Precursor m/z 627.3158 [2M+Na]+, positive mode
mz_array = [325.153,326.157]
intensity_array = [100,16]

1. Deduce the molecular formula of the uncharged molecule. C17H22N2O3
2. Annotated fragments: 325.153 C17H22N2NaO3+
3. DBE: 8
4. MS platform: Bruker timsTOF Pro 2
5. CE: 20 eV
6. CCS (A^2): 252.5
